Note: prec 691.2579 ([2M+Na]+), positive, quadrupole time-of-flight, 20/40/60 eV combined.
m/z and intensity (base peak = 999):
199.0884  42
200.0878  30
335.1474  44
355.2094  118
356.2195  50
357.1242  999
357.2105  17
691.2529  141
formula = C17H22N2O3S
smiles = C=CCNS(=O)(=O)c1ccc(C(=O)N2CCC3(CCC3)C2)cc1
name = 4-{6-azaspiro[3.4]octane-6-carbonyl}-N-(prop-2-en-1-yl)benzene-1-sulfonamide
